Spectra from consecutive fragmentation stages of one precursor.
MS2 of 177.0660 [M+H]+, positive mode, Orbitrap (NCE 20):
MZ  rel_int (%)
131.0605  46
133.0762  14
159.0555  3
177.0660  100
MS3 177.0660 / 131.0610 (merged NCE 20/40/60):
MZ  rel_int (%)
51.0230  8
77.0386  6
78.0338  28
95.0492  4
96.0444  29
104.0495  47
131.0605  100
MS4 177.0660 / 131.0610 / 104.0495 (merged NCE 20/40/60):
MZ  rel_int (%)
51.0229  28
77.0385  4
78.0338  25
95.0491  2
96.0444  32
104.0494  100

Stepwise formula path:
C9H9N2O2+, minus CH2O2 gives C8H7N2+, minus CHN gives C7H6N+
- Best-fit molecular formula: C9H8N2O2
- SMILES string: C(C(=O)O)c1cnn2ccccc12
